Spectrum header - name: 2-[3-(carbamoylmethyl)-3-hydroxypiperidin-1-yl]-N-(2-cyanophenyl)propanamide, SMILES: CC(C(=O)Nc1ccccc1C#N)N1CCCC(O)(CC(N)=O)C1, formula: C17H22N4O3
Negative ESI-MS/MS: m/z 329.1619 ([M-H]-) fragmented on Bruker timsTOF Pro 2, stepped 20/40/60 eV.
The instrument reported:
# mass/charge, INTENSITY, label
117.0463, 1.00, C7H5N2-
156.0323, 0.04, C9H4N2O-
168.1026, 0.06, C9H14NO2-
171.0567, 0.29, C10H7N2O-
194.0824, 0.04, C10H12NO3-
211.1084, 0.19, C10H15N2O3-
270.1248, 0.33, C15H16N3O2-
311.1517, 0.06, C17H19N4O2-
329.1620, 0.46, C17H21N4O3-
Collision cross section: 177.6
